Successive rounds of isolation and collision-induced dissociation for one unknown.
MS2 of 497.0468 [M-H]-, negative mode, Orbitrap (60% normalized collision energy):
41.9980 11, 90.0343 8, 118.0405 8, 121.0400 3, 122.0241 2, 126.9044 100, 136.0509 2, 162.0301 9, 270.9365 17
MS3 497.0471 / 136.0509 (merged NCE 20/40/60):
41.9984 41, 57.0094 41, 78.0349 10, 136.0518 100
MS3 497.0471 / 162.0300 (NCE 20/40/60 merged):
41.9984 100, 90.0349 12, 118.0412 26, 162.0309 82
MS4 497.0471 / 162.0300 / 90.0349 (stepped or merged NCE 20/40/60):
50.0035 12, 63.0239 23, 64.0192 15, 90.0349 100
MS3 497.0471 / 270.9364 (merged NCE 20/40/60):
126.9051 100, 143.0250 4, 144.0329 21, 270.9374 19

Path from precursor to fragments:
C22H18IN4O2-, minus C16H12INO gives C6H6N3O-
C22H18IN4O2-, minus C15H14IN gives C7H4N3O2-, minus CN2O2 gives C6H4N-
C22H18IN4O2-, minus C14H14N2O gives C8H4IN2O-
FORMULA	C22H19IN4O2
SMILES	Cc1ccc(C2Nc3ccc(I)cc3C(=O)N2NC(=O)c2ccncc2)c(C)c1
